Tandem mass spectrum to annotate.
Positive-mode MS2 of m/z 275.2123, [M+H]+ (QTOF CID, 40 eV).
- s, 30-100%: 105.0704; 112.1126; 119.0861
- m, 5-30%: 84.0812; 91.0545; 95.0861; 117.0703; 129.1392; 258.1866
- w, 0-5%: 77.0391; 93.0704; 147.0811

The [M+H]+ assignment implies a neutral mass of 275.2123 - 1.0073 = 274.2050 Da.
The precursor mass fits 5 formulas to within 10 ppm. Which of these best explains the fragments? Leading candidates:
C17H26N2O +1.9 ppm, 100%
C14H27FN2O2 -2.3 ppm, 43%
C15H31O2P -4.2 ppm, 5%
C10H23FN8 +7.5 ppm, 44%
Scoring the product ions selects C17H26N2O (mass error +1.9 ppm, RDBE 6).
Working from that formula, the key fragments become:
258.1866 C17H24NO+, loss of ammonia (H3N)
129.1392 C7H17N2+, loss of C10H10O
119.0861 C9H11+, loss of C8H16N2O
117.0703 C9H9+, loss of C8H18N2O
112.1126 C7H14N+, loss of C10H13NO
105.0704 C8H9+, loss of C9H18N2O
95.0861 C7H11+, loss of C10H16N2O
91.0545 C7H7+, loss of C10H20N2O; benzyl/tropylium
84.0812 C5H10N+, loss of C12H17NO; tetrahydropyridinium (piperidine type)
Which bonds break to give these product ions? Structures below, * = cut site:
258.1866 *CCC1CCCCN1C(=O)CCc1ccccc1C
129.1392 *N1CCCCC1CCN
119.0861 *CCc1ccccc1C
117.0703 *CCc1ccccc1C
The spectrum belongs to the C17H26N2O compound NCCC1CCCCN1C(=O)CCc1ccccc1C.
